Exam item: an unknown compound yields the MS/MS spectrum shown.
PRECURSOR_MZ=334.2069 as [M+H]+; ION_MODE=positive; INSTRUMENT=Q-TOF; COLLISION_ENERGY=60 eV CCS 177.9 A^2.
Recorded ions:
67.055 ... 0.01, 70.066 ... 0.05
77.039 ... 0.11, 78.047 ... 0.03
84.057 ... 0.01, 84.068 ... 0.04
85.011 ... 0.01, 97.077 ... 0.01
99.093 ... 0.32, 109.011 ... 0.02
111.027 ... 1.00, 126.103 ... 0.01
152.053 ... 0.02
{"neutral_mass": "333.1987", "precursor_ion": "C17H28N5S+", "fragments": "111.027 C6H7S+; 99.093 C5H11N2+; 84.068 C4H8N2+; 78.047 C6H6+; 70.066 C4H8N+", "formula": "C17H27N5S", "rdbe": "7", "groups": "tertiary amine; piperazine; thiophene", "smiles": "CCCn1c(C)nnc1CN1CCN(C(C)c2ccsc2)CC1"}
